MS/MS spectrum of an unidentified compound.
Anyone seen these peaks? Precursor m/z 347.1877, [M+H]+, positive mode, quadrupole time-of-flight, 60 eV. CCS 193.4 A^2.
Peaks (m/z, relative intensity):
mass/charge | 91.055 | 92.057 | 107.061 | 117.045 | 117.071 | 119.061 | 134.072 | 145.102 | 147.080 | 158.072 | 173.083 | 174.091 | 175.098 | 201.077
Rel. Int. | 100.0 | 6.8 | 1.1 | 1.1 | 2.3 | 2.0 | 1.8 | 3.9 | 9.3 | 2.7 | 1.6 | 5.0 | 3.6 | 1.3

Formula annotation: C21H22N4O
Substructures: amide; benzene ring
Any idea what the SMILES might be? Cc1nc(-c2cccc(NC(=O)C3(c4ccccc4)CCCC3)c2)n[nH]1
